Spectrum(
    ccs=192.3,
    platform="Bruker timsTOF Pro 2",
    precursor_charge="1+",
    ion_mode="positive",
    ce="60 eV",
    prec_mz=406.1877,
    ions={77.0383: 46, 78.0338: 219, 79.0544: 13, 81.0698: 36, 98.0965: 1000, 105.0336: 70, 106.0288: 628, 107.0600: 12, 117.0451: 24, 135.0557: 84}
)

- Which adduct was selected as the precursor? [M+H]+
- If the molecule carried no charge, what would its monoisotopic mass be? 405.1801
- formula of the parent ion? C22H24N5O3+
- Major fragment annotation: 135.0557 C7H7N2O+, 106.0288 C6H4NO+, 105.0336 C7H5O+, 98.0965 C6H12N+, 78.0338 C5H4N+
- What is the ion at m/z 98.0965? C6H12N+
- Which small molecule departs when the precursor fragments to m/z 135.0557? C15H17N3O2
- Which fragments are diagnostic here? 77.0383 = phenyl
- Formula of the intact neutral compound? C22H23N5O3
- Equivalents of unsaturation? 14
- Functional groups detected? amide; benzene ring; pyridine
- Deduced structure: O=C(NCC(=O)N1CCCCCC1c1noc(-c2ccccc2)n1)c1cccnc1
